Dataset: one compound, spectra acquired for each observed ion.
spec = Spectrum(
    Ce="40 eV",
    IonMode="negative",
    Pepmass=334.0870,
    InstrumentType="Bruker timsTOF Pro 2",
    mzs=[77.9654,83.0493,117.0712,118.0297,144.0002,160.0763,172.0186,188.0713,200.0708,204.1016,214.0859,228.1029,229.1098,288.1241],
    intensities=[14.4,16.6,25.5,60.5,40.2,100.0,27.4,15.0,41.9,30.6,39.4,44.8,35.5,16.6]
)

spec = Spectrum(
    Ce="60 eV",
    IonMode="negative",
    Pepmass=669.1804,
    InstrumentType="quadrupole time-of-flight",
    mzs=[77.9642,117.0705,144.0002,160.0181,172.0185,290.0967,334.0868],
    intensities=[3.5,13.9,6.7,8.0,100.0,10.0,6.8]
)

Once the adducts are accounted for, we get 335.0943 from 334.0870 as [M-H]-; 335.0938 from 669.1804 as [2M-H]-.
Question: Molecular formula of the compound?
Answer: C15H17N3O4S
Question: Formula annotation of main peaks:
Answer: from the [2M-H]- precursor, 334.0868 C15H16N3O4S-, 290.0967 C14H16N3O2S-, 172.0185 C5H6N3O2S-, 160.0181 C4H6N3O2S-, 117.0705 C9H9-
Question: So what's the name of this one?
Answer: rac-(3R,4S)-1-[(5-methyl-1H-pyrazol-4-yl)sulfonyl]-4-phenylpyrrolidine-3-carboxylic acid
Question: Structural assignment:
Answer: Cc1[nH]ncc1S(=O)(=O)N1CC(C(=O)O)C(c2ccccc2)C1
